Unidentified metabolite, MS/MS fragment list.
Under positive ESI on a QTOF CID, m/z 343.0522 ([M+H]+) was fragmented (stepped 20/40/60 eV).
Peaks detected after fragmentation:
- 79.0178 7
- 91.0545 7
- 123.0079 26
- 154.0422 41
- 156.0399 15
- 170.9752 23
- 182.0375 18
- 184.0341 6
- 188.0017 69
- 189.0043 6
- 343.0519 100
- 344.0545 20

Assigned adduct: [M+H]+. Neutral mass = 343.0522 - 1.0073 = 342.0449 Da.
132 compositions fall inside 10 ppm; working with C14H15ClN2O4S (+2.4 ppm; RDBE 8).
Sub-formulas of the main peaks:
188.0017 C6H6NO4S+, loss of C8H10ClN
182.0375 C9H9ClNO+, loss of C5H7NO3S
170.9752 C6H3O4S+, loss of C8H13ClN2
154.0422 C8H9ClN+, loss of C6H7NO4S
79.0178 C5H3O+, loss of C9H13ClN2O3S
Conclusion: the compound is S(N)(=O)(=O)c1cc(C(=O)N(C)c2ccc(C)c(Cl)c2)oc1C, formula C14H15ClN2O4S.
